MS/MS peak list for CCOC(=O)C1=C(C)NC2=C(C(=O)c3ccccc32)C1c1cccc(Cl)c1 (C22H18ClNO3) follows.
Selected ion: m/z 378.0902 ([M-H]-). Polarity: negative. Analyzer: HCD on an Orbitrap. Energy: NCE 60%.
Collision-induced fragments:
317.0237 8;
305.0600 12;
291.0441 7;
266.0815 9 C16H12NO3-;
196.0759 8 C13H10NO-;
194.0601 100 C13H8NO-;
193.0523 21 C13H7NO-;
192.0447 9 C13H6NO-
